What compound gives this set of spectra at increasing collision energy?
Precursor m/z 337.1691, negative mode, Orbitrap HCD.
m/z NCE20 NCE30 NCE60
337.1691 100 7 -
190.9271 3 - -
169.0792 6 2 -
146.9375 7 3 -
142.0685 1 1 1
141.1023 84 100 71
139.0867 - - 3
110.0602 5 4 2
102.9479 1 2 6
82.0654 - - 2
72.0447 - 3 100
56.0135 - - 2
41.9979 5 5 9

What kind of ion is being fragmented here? [M-H]-. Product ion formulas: 141.1023 C7H13N2O-. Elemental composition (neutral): C16H26N4O2S. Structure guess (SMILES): CNC(=O)C1CCCN(C(=O)Nc2sc(C)nc2CC(C)C)C1.
